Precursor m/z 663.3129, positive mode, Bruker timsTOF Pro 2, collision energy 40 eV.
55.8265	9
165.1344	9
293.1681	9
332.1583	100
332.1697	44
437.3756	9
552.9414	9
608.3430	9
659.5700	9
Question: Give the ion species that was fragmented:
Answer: [2M+H]+
Question: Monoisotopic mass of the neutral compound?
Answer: 331.1532
Question: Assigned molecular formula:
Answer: C17H21N3O4
Question: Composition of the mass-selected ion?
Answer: C34H43N6O8+
